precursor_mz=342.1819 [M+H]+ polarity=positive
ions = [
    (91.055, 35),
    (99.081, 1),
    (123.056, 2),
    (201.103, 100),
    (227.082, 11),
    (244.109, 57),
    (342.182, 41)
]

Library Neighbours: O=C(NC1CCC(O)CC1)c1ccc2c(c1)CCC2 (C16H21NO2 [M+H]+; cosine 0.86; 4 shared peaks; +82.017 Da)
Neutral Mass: 341.1739
Formula: C19H23N3O3
Fragments: 244.109 C13H14N3O2+, 201.103 C12H13N2O+, 91.055 C7H7+
Diagnostic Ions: 91.055 = benzyl/tropylium
Smiles: CC1(NC(=O)Nc2ccnc(OCc3ccccc3)c2)CCOCC1
Instrument: Bruker timsTOF Pro 2
Collision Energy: 20 eV
Ccs: 189.5
